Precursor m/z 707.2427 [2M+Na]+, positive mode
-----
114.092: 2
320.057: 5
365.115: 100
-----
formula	C15H22N2O5S
fragments	320.057 C13H15NNaO5S+
smiles	CN(C)C(=O)CCCNS(=O)(=O)c1ccc2c(c1)OCCCO2
instrument	Bruker timsTOF Pro 2
collision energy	60 eV
ccs	261.9
